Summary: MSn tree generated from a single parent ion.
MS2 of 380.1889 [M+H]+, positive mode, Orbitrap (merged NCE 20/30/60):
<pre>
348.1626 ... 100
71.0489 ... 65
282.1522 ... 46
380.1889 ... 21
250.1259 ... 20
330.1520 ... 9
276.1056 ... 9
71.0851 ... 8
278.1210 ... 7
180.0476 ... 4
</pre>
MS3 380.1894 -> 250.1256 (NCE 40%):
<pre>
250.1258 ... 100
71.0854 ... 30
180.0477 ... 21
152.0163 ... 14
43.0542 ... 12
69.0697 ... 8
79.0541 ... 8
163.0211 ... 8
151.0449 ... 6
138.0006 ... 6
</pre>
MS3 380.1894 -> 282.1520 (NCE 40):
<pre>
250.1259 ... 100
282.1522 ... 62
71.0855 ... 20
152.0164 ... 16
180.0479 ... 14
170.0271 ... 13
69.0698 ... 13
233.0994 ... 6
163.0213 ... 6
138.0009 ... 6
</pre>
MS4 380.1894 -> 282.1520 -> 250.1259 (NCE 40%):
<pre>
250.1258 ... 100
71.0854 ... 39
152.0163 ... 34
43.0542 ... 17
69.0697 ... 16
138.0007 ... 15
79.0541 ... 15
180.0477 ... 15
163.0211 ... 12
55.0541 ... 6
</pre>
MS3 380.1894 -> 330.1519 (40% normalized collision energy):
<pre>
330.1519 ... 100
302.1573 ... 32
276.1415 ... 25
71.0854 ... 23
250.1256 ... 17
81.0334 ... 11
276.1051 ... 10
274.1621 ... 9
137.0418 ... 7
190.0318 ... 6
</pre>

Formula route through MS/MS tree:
C20H30NO4S+ -(C6H10O3)-> C14H20NOS+
C20H30NO4S+ -(C5H6O2)-> C15H24NO2S+ -(CH4O)-> C14H20NOS+
C20H30NO4S+ -(CH6O2)-> C19H24NO2S+
1. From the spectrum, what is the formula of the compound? C20H29NO4S
2. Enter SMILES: CCC(C)(C)C1CCc2c(sc(NC(=O)C3CCCO3)c2C(=O)OC)C1
